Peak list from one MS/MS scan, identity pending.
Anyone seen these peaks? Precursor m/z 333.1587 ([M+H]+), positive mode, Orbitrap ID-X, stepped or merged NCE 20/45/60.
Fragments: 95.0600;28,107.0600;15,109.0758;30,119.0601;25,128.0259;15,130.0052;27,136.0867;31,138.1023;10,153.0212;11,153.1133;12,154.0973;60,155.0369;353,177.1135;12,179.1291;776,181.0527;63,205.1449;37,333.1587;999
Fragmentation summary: 181.0527 C9H10ClN2+; 179.1291 C9H15N4+; 155.0369 C7H8ClN2+. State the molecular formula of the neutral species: C16H21ClN6. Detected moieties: pyridine; piperazine; pyrimidine; aryl chloride. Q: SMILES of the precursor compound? Cc1cc(N(C)C)nc(N2CCN(c3ccc(Cl)cn3)CC2)n1.
